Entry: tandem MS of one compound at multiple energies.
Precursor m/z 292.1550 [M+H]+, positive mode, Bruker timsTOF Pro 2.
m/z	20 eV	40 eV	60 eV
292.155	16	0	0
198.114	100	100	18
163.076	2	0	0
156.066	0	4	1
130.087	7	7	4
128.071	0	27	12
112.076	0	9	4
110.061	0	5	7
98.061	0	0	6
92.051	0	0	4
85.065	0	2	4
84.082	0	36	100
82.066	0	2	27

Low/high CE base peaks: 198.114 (C10H16NO3+) / 84.082 (C5H10N+).
fragments	198.114 C10H16NO3+, 128.071 C6H10NO2+, 84.082 C5H10N+, 82.066 C5H8N+
formula	C16H21NO4
smiles	CC1(C(=O)O)CCN(C(=O)CCCOc2ccccc2)C1
